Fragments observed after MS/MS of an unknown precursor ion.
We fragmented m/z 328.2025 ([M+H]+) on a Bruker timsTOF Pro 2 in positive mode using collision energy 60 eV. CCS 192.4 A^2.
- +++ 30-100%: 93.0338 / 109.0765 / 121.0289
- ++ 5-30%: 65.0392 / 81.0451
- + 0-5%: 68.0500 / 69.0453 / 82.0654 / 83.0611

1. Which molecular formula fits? C19H25N3O2
2. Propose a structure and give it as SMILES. C1CCCCC1Oc1ccc(C(=O)NC(C)c2nccn2C)cc1
